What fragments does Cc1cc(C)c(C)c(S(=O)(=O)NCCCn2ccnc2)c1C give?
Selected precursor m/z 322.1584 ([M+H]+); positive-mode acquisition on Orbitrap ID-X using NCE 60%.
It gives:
strong (>30%): 133.1008 [C10H13+]
medium (5-30%): 68.0366 [C3H4N2+] 69.0444 [C3H5N2+] 96.0678 [C5H8N2+] 104.0161 [C3H6NOS+] 105.0695 151.1114 161.1071
weak (<5%): 59.9900 [CH2NS+] 86.0055 91.0539 93.0695 95.0600 [C5H7N2+] 124.0865 [C6H10N3+] 131.0852 [C10H11+]
